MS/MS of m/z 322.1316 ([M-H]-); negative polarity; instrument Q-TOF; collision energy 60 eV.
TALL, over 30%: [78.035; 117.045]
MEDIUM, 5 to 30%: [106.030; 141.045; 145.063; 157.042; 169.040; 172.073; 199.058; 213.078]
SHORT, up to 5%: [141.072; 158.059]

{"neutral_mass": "323.1382", "formula": "C17H17N5O2", "fragments": "213.078 C11H9N4O-, 141.045 C9H5N2-, 106.030 C6H4NO-, 78.035 C5H4N-", "name": "N-[3-(4,5-dimethyl-4H-1,2,4-triazol-3-yl)phenyl]-2-methoxypyridine-3-carboxamide", "smiles": "COc1ncccc1C(=O)Nc1cccc(-c2nnc(C)n2C)c1"}
